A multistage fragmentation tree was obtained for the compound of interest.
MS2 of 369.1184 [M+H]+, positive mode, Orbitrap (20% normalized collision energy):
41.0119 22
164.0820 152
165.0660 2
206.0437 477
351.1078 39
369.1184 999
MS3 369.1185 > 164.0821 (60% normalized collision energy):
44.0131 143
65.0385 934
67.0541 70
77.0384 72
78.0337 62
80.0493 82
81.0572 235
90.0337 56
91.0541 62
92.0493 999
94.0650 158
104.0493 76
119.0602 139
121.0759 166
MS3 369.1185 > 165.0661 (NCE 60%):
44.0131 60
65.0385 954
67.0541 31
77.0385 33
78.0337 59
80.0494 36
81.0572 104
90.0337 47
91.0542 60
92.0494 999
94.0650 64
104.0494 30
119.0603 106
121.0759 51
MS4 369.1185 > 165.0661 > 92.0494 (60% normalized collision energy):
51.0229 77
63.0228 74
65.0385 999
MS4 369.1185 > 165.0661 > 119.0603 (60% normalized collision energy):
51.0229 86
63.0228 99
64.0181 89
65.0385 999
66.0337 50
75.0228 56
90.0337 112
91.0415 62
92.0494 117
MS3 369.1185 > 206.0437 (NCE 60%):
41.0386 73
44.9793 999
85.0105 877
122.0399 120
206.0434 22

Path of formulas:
C19H18FN4OS+ -(C11H8FNS)-> C8H10N3O+
C19H18FN4OS+ -(C8H9N3O)-> C11H9FNS+
Q: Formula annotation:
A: C19H17FN4OS
Q: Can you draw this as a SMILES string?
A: O=C(NCCc1csc(-c2ccc(F)cc2)n1)c1cc2c(nn1)CCC2
